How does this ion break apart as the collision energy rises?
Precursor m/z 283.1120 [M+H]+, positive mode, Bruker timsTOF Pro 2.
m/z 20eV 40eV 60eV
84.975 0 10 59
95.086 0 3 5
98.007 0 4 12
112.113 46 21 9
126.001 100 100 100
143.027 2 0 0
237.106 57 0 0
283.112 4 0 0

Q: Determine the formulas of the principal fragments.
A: 237.106 C12H17N2OS+; 126.001 C5H4NOS+; 112.113 C7H14N+; 98.007 C4H4NS+
Q: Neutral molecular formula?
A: C13H18N2O3S
Q: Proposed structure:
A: Cc1nscc1C(=O)NC1(C(=O)O)CCCCCC1
